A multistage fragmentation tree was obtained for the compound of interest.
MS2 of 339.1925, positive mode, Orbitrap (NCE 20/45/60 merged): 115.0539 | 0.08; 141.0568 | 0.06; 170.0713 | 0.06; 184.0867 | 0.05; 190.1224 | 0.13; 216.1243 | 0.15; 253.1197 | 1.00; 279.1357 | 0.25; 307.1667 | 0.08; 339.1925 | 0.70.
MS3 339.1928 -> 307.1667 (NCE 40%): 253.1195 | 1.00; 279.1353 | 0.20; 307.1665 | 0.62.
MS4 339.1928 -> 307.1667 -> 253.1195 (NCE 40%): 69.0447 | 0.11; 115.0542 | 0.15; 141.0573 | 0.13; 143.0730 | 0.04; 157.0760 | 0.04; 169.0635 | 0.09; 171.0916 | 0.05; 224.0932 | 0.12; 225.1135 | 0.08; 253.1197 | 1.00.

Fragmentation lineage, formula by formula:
C18H23N6O+ -(CH4O)-> C17H19N6+ -(C4H6)-> C13H13N6+
Q: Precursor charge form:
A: [M+H]+
Q: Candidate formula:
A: C18H22N6O
Q: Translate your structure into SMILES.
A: COC1CCN(c2nnc(-c3cc(-c4ccccc4)n[nH]3)n2C)CC1
Q: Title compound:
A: 4-methoxy-1-[4-methyl-5-(3-phenyl-1H-pyrazol-5-yl)-4H-1,2,4-triazol-3-yl]piperidine
